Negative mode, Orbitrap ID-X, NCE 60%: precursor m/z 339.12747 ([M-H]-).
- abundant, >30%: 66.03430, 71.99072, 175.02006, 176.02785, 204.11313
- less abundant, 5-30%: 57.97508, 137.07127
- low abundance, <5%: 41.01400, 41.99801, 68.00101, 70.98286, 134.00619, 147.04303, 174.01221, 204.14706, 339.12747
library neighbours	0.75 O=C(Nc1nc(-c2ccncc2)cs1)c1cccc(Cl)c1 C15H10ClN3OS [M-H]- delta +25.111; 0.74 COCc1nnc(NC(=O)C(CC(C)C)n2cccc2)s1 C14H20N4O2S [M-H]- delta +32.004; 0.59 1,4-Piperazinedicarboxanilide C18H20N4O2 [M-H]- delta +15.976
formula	C18H20N4OS
precursor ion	C18H19N4OS-
fragments	176.02785 C8H6N3S-, 174.01221 C8H4N3S-, 137.07127 C7H9N2O-, 66.03430 C4H4N-
smiles	CC(C)CC(C(=O)Nc1nc(-c2cccnc2)cs1)n1cccc1
